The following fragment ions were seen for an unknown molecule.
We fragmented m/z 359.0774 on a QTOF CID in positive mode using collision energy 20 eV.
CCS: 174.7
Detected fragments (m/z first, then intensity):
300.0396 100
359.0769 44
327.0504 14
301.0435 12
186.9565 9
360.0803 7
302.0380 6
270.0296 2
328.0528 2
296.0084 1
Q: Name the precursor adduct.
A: [M+H]+
Q: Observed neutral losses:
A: CH4O (methanol) to 327.0504
Q: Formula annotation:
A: C15H20BrFN2O2
Q: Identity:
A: 1-[(3-bromo-4-fluorophenyl)methyl]-2-(methoxymethyl)-N-methylpyrrolidine-2-carboxamide
Q: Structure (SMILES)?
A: CNC(=O)C1(COC)CCCN1Cc1ccc(F)c(Br)c1
